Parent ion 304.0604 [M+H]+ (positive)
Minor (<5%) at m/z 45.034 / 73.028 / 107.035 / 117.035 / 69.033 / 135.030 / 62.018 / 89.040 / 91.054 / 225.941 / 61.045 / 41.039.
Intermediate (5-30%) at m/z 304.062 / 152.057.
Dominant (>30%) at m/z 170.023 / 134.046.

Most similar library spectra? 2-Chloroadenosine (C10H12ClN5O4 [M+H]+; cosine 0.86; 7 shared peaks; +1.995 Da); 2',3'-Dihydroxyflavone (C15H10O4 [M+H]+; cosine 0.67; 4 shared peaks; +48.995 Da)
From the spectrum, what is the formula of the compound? C10H11ClFN5O3
Fragment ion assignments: 170.023 C5H5ClN5+; 134.046 C5H4N5+; 73.028 C3H5O2+; 45.034 C2H5O+
Inferred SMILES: Nc1nc(Cl)nc2c1ncn2C1OC(CO)C(O)C1F
Known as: Clofarabine
Instrument: Orbitrap ID-X
Which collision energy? NCE 20/30/60 merged
